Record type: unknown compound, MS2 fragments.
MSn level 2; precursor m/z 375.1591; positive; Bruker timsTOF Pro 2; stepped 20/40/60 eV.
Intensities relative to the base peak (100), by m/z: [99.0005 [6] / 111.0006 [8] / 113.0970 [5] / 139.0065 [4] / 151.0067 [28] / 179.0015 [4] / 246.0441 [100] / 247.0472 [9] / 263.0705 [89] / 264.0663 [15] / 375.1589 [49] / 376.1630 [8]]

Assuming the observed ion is [M+H]+, M is 375.1591 - 1.0073 = 374.1518 Da.
Against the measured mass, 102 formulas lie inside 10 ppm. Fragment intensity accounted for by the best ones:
C14H20F2N6O4 +1.1 ppm, 88%
C16H26N2O6S +1.8 ppm, 88%
C17H22N6O2S -1.8 ppm, 88%
C19H23ClN4O2 +2.3 ppm, 94%
C18H23N4O3P +2.8 ppm, 88%
In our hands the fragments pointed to C19H23ClN4O2: +2.3 ppm, RDBE 10.
Explaining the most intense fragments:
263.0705 C12H12ClN4O+, loss of C7H12O
246.0441 C12H9ClN3O+, loss of C7H15NO
113.0970 C7H13O+, loss of C12H11ClN4O
111.0006 C6H4Cl+, loss of C13H20N4O2
Fragment-to-structure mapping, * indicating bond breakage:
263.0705 *NC(=O)c1nc(C2CC2)n(-c2ccccc2Cl)n1
246.0441 *C(=O)c1nc(C2CC2)n(-c2ccccc2Cl)n1
113.0970 *C1(CCC)CCOC1
111.0006 *c1ccccc1Cl
The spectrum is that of 1-(2-chlorophenyl)-5-cyclopropyl-N-(3-propyloxolan-3-yl)-1H-1,2,4-triazole-3-carboxamide, C19H23ClN4O2, SMILES CCCC1(NC(=O)c2nc(C3CC3)n(-c3ccccc3Cl)n2)CCOC1.
